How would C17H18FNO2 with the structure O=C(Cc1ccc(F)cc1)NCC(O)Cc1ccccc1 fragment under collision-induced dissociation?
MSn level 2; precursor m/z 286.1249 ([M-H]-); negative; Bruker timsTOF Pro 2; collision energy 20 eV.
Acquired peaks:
84.0093=12  91.0557=5  109.0458=18  135.0250=5  176.0511=15  194.0620=100
268.1148=25
Collision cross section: 170.8
